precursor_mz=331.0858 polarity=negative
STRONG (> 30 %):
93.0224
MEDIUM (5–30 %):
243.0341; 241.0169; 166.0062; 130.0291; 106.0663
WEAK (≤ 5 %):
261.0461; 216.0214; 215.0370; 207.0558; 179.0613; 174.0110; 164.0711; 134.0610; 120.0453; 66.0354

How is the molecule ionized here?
[M-H]-
Formulas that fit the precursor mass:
C17H17ClN2O3 (+0.9 ppm), C13H18FN2O5P (-2.0 ppm), C13H21ClF3O2P (+3.3 ppm); 81 CHNOPSFCl formulas within 10 ppm
Chemical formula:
C17H17ClN2O3
MS2 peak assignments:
243.0341 C13H8ClN2O-, 241.0169 C13H6ClN2O-, 166.0062 C8H5ClNO-, 164.0711 C9H10NO2-, 130.0291 C8H4NO-, 106.0663 C7H8N-
Report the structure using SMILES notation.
Cc1ccc(Cl)cc1NC(=O)c1ccnc(OC2CCOC2)c1
Which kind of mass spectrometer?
Bruker timsTOF Pro 2
CE:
60 eV
CCS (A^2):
184.7
